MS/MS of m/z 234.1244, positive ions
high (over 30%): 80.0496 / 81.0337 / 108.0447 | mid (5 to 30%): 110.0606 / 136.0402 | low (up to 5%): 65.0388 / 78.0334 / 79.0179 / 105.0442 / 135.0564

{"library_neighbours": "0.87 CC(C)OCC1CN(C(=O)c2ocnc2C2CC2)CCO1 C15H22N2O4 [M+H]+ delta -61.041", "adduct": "[M+H-CH3OH]+", "formula": "C13H19N3O3", "rdbe": "6", "smiles": "COCc1ccc(CNc2nnc(C(C)(C)C)o2)o1", "instrument": "Bruker timsTOF Pro 2", "collision_energy": "40 eV", "ccs": "154.6"}
